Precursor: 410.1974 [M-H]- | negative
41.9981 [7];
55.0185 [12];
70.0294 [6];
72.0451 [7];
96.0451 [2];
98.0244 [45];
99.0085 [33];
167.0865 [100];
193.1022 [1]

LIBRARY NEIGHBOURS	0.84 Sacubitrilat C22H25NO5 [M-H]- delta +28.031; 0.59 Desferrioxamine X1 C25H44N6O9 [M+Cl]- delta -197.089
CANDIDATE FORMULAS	C24H29NO5 (+0.3 ppm), C12H29F4N7O2S (+1.7 ppm), C19H29F4NO4 (+3.4 ppm), C14H31Cl2N9O (+4.4 ppm), C15H28F3N7OS (+4.5 ppm); 35 CHNOPSFCl formulas within 5 ppm
FORMULA	C24H29NO5
FRAGMENTS	167.0865 C13H11-; 99.0085 C4H3O3-; 98.0244 C4H4NO2-
CLASS	Biphenyls and derivatives
NAME	Sacubitril
SMILES	CCOC(=O)C(C)CC(Cc1ccc(-c2ccccc2)cc1)NC(=O)CCC(=O)O
INSTRUMENT	Orbitrap ID-X
COLLISION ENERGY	NCE 60
